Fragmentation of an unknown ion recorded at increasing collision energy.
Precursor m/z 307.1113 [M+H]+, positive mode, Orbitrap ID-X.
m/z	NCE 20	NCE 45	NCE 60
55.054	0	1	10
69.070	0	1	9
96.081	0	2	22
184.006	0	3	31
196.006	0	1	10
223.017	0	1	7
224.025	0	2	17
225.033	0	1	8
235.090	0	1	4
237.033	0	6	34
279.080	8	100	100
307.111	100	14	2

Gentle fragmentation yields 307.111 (C15H19N2O3S+) as the main ion, while stronger fragmentation makes 279.080 (C13H15N2O3S+) the main ion.
formula	C15H18N2O3S
smiles	CCOC(=O)c1sc2nc3n(c(=O)c2c1C)CCCCC3
